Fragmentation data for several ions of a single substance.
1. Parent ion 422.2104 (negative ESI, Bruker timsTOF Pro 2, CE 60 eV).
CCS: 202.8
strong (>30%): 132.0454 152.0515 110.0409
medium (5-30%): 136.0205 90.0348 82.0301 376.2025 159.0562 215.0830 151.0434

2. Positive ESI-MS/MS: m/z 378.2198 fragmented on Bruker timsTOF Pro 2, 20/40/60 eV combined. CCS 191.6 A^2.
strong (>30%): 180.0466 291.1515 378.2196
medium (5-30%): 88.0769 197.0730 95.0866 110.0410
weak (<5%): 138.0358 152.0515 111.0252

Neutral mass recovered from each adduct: 377.2122 from 422.2104 as [M+HCOO]-, 377.2125 from 378.2198 as [M+H]+.
What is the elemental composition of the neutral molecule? C20H28FN3O3. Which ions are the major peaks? from the [M+H]+ precursor, 291.1515 C16H20FN2O2+, 197.0730 C9H10FN2O2+, 180.0466 C9H7FNO2+, 95.0866 C7H11+, 88.0769 C4H10NO+. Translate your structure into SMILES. CC(=O)Nc1ccc(F)c(C(=O)NCC2(N3CCOCC3)CCCCC2)c1.
